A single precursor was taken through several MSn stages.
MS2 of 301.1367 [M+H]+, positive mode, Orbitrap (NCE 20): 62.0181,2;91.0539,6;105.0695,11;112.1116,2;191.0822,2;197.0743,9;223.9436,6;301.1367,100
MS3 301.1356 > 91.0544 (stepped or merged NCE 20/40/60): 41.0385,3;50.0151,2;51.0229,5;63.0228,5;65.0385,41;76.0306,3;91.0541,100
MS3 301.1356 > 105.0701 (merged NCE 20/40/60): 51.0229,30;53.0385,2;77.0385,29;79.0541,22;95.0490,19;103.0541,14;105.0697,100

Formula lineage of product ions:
C17H21N2OS+ -(C10H14N2OS)-> C7H7+
C17H21N2OS+ -(C9H12N2OS)-> C8H9+
FORMULA	C17H20N2OS
NAME	4-(ethylsulfanyl)-1-(2-phenylethyl)-1,5,6,7-tetrahydro-2H-cyclopenta[d]pyrimidin-2-one
SMILES	CCSc1nc(=O)n(CCc2ccccc2)c2c1CCC2
